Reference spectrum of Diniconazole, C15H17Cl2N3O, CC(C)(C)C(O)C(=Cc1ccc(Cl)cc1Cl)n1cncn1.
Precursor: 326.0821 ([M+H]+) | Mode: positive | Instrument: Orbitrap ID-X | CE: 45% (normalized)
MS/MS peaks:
43.0177	9
70.0397	100	C2H4N3+
158.9763	6
